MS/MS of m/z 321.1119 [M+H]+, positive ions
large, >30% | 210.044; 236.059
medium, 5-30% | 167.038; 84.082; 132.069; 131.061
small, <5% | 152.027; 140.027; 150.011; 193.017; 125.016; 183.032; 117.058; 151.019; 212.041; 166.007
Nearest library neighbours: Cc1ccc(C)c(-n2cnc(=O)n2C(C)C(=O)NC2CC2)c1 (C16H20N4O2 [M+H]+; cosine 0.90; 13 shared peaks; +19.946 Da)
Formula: C15H17ClN4O2
Which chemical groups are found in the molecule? amide, benzene ring, aryl chloride
Name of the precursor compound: 2-[2-(4-chloro-2-methylphenyl)-5-oxo-2,5-dihydro-1H-1,2,4-triazol-1-yl]-N-cyclopropylpropanamide
2D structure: Cc1cc(Cl)ccc1-n1cnc(=O)n1C(C)C(=O)NC1CC1
MS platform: Bruker timsTOF Pro 2
Which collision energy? 40 eV
Collision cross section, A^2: 178.6
